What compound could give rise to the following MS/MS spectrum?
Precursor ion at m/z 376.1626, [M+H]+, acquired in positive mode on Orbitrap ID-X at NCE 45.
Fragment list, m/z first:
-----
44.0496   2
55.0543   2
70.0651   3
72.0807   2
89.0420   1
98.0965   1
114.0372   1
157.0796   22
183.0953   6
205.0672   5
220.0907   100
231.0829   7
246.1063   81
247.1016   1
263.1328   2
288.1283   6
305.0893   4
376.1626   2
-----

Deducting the [M+H]+ adduct from the precursor gives 376.1626 - 1.0073 = 375.1553 Da.
Exam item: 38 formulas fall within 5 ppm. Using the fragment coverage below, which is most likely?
C12H24F3N5O3S +0.3 ppm, 97%
C18H25N5S2 +0.5 ppm, 100%
C16H27FN3O2PS +2.0 ppm, 100%
C15H23F2N5O2S +3.4 ppm, 96%
C20H26ClN3S +4.6 ppm, 94%
Candidate C18H25N5S2 preferred (+0.5 ppm, RDBE 9); candidates such as C16H27FN3O2PS achieve the same coverage only with more heteroatom kinds.
Sub-formulas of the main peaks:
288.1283 C14H18N5S+, loss of C4H8S
246.1063 C13H16N3S+, loss of C5H10N2S
231.0829 C12H13N3S+, loss of C6H13N2S
220.0907 C11H14N3S+, loss of C7H12N2S
157.0796 C7H13N2S+, loss of C11H13N3S
What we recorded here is MI-3, with formula C18H25N5S2 and SMILES CC(C)c1cc2c(N3CCN(C4=NCC(C)(C)S4)CC3)ncnc2s1.
